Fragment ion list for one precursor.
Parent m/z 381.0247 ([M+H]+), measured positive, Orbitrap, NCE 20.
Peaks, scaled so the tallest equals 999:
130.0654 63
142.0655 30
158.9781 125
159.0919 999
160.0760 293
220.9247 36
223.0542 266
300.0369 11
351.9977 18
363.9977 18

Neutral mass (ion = [M+H]+): 381.0247 - 1.0073 = 380.0174 Da.
Mass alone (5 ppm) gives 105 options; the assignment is C15H13ClN4O2S2, error +1.5 ppm, RDBE 11.
Which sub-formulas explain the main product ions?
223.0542 C10H11N2O2S+, loss of C5H3ClN2S
220.9247 C5H2ClN2O2S2+, loss of C10H12N2
159.0919 C10H11N2+, loss of C5H3ClN2O2S2
158.9781 C5H4ClN2S+, loss of C10H10N2O2S
130.0654 C9H8N+, loss of C6H6ClN3O2S2; indolylmethyl (quinolinium)
Structure: NCCc1cn(S(=O)(=O)c2c(Cl)nc3sccn23)c2ccccc12 (C15H13ClN4O2S2).
